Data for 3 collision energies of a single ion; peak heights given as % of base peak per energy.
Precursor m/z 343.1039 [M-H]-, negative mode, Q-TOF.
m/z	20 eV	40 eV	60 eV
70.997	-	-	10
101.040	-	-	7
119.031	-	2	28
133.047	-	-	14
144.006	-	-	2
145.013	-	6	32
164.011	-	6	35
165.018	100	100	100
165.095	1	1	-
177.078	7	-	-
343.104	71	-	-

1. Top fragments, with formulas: 165.018 C9H6FS-, 164.011 C9H5FS-
2. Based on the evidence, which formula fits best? C17H17FN4OS
3. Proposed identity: 4-fluoro-3-methyl-N-{3-methyl-5H,6H,7H,8H-[1,2,4]triazolo[4,3-a]pyridin-6-yl}-1-benzothiophene-2-carboxamide
4. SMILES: Cc1c(C(=O)NC2CCc3nnc(C)n3C2)sc2cccc(F)c12
